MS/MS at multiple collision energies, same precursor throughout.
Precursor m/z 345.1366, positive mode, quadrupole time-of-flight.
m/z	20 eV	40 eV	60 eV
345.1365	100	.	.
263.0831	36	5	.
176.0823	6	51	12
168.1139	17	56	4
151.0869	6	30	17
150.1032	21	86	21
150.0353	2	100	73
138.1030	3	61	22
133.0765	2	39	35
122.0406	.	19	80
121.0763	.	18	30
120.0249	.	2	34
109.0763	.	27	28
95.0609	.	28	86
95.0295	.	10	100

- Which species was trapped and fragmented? [M+H]+
- Which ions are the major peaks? 263.0831 C13H12FN2O3+; 176.0823 C9H10N3O+; 151.0869 C8H11N2O+; 150.0353 C8H5FNO+; 138.1030 C7H12N3+; 133.0765 C8H9N2+; 122.0406 C7H5FN+; 121.0763 C7H9N2+
- Which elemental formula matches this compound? C17H17FN4O3
- Can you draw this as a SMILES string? C(C(=O)NC1CCOC1c1ccnn1C)c1noc2ccc(F)cc12
